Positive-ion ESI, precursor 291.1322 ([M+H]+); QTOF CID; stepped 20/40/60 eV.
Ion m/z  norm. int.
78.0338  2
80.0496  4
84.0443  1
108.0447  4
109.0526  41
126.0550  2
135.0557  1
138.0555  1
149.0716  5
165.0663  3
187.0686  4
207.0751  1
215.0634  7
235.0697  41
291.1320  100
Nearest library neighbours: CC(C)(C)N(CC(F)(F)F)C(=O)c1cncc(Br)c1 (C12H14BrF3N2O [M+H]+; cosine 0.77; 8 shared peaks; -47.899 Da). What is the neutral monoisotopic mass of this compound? 290.1242. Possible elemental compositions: C10H18F4N2O3 (-1.5 ppm), C13H17F3N2O2 (+2.5 ppm), C11H14N8O2 (+3.3 ppm), C8H20F2N4O3S (+8.6 ppm); 26 CHNOPSFCl formulas within 10 ppm. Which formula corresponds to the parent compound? C13H17F3N2O2. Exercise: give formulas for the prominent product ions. 235.0697 C9H10F3N2O2+; 215.0634 C9H9F2N2O2+; 109.0526 C6H7NO+. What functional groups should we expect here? amide, pyridine, trifluoromethyl. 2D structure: CC(C)CN(CC(F)(F)F)C(=O)c1ccn(C)c(=O)c1.
